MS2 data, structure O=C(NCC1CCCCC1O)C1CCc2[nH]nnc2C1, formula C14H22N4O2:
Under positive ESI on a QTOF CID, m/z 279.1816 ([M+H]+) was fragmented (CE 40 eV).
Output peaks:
mz,intensity
67.056,76
77.040,274
79.055,244
80.050,53
81.058,50
81.071,36
91.055,50
93.058,41
93.071,170
94.066,997
95.086,999
96.082,502
112.113,219
121.077,55
122.061,231
122.072,450
138.093,41
139.088,144
150.067,281
151.087,152
CCS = 173.6
